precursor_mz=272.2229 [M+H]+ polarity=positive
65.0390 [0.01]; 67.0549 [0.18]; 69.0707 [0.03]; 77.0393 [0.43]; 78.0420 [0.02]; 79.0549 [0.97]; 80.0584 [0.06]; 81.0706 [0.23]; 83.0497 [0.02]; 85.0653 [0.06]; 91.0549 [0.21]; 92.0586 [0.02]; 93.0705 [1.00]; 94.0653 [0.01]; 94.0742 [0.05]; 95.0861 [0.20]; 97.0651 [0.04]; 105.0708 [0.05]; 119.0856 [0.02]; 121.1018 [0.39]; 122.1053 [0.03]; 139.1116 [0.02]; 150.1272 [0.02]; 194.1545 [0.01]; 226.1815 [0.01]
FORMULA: C15H29NO3
PRECURSOR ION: C15H30NO3+
FRAGMENTS: 121.1018 C9H13+, 95.0861 C7H11+, 93.0705 C7H9+, 91.0549 C7H7+, 81.0706 C6H9+, 79.0549 C6H7+, 77.0393 C6H5+, 67.0549 C5H7+
SMILES: CCOC1CC(NCC(O)COC)C12CCCCC2
INSTRUMENT: Bruker timsTOF Pro 2
COLLISION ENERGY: 40 eV
